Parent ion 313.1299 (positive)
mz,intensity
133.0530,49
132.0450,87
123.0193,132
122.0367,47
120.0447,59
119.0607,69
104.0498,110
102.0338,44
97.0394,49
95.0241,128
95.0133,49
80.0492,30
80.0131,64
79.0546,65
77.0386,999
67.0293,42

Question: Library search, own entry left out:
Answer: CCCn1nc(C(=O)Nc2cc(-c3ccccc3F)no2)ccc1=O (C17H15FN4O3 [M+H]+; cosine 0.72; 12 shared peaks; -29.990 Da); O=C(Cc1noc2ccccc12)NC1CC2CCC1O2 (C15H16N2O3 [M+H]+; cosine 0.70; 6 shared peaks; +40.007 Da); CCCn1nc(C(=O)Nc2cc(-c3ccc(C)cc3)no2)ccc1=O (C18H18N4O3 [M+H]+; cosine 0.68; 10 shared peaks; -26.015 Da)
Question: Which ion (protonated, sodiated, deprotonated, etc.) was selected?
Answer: [M+H]+
Question: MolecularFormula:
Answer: C16H16N4O3
Question: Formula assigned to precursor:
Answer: C16H17N4O3+
Question: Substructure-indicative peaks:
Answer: 77.0386 = phenyl
Question: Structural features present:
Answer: benzene ring
Question: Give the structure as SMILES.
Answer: CCCn1nc(-c2nc(COc3ccccc3)no2)ccc1=O
Question: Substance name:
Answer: 6-[3-(phenoxymethyl)-1,2,4-oxadiazol-5-yl]-2-propyl-2,3-dihydropyridazin-3-one
Question: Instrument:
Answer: Bruker timsTOF Pro 2
Question: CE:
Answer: 60 eV
Question: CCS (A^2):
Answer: 184.2
